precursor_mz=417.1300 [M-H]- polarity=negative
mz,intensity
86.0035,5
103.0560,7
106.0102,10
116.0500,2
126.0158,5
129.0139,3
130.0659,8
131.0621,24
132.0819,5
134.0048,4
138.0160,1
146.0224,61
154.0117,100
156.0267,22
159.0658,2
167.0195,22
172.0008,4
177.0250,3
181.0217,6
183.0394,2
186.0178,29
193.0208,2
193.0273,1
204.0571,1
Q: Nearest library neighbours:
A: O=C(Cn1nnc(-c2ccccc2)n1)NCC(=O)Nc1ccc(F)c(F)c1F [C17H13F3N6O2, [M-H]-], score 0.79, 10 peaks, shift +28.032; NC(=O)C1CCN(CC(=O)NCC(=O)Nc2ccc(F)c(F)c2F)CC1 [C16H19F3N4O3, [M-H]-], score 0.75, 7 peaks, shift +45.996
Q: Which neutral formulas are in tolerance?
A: C19H17F3N6O2 (+1.8 ppm), C18H28Cl2N4OS (+2.8 ppm), C16H18N8O6 (+5.6 ppm), C19H23N4O5P (-8.0 ppm), C12H24ClF5N4O4 (-8.0 ppm); 203 CHNOPSFCl formulas within 10 ppm
Q: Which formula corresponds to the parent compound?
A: C19H17F3N6O2
Q: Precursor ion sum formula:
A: C19H16F3N6O2-
Q: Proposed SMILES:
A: Cc1ccc(-c2nnn(C(C)C(=O)NCC(=O)Nc3ccc(F)c(F)c3F)n2)cc1
Q: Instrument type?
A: Bruker timsTOF Pro 2
Q: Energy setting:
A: 60 eV
Q: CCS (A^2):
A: 197.2
